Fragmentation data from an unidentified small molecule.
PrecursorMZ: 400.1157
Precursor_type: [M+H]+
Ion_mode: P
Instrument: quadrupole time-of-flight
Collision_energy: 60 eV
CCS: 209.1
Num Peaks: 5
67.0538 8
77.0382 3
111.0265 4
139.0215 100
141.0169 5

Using [M+H]+, the arithmetic 400.1157 - 1.0073 gives 399.1084 Da for M.
Elemental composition C20H21N3O2S2 (+2.3 ppm, RDBE 12), picked from 168 formulas within 10 ppm.
Explaining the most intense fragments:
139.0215 C7H7OS+, loss of C13H15N3OS
111.0265 C6H7S+, loss of C14H15N3O2S
Bond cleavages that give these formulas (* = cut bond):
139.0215 *C(=O)c1cc(C)c(C)s1
111.0265 *c1cc(C)c(C)s1
This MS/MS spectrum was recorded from c1cc(-c2csc(NC(=O)c3cc(C)c(C)s3)n2)ccc1C(C)NC(C)=O, which has the formula C20H21N3O2S2.
Closely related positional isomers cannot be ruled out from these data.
